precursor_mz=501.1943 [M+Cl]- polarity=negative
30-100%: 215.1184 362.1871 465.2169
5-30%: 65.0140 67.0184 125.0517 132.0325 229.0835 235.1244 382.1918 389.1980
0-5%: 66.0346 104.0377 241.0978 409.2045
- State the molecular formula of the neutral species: C23H27FN8O2
- Note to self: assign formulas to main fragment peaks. 465.2169 C23H26FN8O2-; 229.0835 C10H9N6O-; 215.1184 C13H15N2O-; 125.0517 C6H6FN2-; 67.0184 C4H3O-; 66.0346 C4H4N-
- Losses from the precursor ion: ClH (hydrogen chloride) to 465.2169
- Structure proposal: c1cc(F)c(NC(=O)C2CCCCC2)cc1NC(=O)C1CCN(c2ccc3nnnn3n2)CC1
- Instrument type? Orbitrap ID-X
- Energy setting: merged NCE 20/30/60
